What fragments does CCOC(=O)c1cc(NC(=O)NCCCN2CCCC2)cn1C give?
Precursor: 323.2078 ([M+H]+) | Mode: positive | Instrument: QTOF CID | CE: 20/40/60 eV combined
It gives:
tall, > 30 %: 123.0557 / 129.1389 / 155.1184 / 252.1346 / 323.2083 | medium, 5–30 %: 84.0811 / 95.0608 / 110.0967 / 112.1124 / 139.0509 / 149.0350 / 167.0820 / 169.0973 / 195.0766 / 224.1032 | short, ≤ 5 %: 113.0712
